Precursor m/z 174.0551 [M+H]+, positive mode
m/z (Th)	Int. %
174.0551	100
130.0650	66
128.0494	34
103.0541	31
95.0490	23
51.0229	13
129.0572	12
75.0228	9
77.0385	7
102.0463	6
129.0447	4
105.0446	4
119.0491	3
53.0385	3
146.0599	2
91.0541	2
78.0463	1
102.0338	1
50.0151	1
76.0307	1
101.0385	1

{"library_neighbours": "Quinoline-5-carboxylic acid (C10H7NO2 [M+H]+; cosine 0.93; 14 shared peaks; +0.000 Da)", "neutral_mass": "173.0477", "formula": "C10H7NO2", "diagnostic_ions": "77.0385 = phenyl", "smiles": "O=C(O)c1ccc2ncccc2c1", "name": "Quinoline-6-carboxylic acid", "instrument": "Orbitrap ID-X, MSn scans merged into one pseudo-MS2", "collision_energy": "stepped or merged NCE 20/40/60"}
